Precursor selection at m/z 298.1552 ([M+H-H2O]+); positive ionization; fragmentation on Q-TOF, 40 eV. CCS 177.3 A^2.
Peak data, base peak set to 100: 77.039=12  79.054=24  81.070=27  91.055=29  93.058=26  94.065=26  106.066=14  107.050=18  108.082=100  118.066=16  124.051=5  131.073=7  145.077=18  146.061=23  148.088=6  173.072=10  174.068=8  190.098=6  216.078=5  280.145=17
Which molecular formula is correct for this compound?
C17H21N3O3
Groups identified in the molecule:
amide; alcohol; benzene ring
Resolved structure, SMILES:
Cc1ccc(NC(=O)Cc2noc(CC3(O)CCCC3)n2)cc1
